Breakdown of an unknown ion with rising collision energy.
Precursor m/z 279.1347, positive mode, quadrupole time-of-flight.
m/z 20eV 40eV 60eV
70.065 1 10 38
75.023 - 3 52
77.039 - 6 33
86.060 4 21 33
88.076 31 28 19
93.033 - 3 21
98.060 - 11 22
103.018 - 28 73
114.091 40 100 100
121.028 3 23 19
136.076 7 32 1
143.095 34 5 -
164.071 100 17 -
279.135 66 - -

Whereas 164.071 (C9H10NO2+) is the most intense fragment under gentle conditions, 114.091 (C6H12NO+) prevails under harsh ones.
- PRECURSOR_TYPE: [M+H]+
- Which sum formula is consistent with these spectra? C14H18N2O4
- Best-matching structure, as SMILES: CC(Oc1ccc(C(N)=O)cc1)C(=O)N1CCOCC1
